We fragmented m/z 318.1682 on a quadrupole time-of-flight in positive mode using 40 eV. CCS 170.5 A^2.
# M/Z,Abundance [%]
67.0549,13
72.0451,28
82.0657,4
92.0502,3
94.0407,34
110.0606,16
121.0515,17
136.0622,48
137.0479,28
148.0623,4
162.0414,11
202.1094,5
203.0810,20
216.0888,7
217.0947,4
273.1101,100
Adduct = [M+H]+
Formula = C14H19N7O2
Groups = urea, piperidine, pyrimidine
Smiles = CN(C)C(=O)N1CCC(c2nc(-c3nccc(N)n3)no2)CC1
